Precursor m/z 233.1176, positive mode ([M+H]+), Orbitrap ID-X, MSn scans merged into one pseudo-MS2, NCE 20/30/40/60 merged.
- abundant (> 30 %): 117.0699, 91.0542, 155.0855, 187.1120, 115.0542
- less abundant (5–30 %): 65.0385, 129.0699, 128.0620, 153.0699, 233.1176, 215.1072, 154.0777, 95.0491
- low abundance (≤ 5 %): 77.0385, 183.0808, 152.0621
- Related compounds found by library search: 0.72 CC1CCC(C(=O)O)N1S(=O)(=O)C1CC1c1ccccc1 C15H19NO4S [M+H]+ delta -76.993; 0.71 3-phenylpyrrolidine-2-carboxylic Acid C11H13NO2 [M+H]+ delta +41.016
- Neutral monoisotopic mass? 232.1099
- Elemental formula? C14H16O3
- State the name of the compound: Dihydrokavain
- SMILES: COC1=CC(=O)OC(CCc2ccccc2)C1
